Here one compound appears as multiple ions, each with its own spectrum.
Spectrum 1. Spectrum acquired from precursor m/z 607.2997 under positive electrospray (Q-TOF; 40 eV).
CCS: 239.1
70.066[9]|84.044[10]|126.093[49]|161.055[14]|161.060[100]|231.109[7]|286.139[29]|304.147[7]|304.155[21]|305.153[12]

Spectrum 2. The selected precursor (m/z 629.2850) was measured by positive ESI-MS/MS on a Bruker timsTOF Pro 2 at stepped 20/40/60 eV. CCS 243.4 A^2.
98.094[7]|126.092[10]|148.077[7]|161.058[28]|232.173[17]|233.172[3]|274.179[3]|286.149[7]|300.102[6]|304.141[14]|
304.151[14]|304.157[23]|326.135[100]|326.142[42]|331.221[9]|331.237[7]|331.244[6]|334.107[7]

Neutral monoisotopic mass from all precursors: 303.1462 from 607.2997 as [2M+H]+; 303.1479 from 629.2850 as [2M+Na]+.
Q: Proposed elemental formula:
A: C17H21NO4
Q: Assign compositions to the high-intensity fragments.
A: from the [2M+H]+ precursor, 304.155 C17H22NO4+; 161.060 C10H9O2+; 84.044 C4H6NO+; 70.066 C4H8N+
Q: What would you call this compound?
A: 3-[N-cyclopropyl-1-(3,4-dihydro-1H-2-benzopyran-6-yl)formamido]-2-methylpropanoic acid
Q: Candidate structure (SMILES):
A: CC(CN(C(=O)c1ccc2c(c1)CCOC2)C1CC1)C(=O)O
